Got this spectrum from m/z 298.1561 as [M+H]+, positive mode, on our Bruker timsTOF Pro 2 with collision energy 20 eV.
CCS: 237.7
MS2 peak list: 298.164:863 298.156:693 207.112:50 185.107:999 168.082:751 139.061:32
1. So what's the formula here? C17H19N3O2
2. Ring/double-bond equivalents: 10
3. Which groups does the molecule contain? amide, alcohol, secondary amine, benzene ring, pyridine, pyrrolidine
4. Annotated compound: (2R,4R)-4-hydroxy-N-{[3-(pyridin-2-yl)phenyl]methyl}pyrrolidine-2-carboxamide
5. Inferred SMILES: O=C(NCc1cccc(-c2ccccn2)c1)C1CC(O)CN1
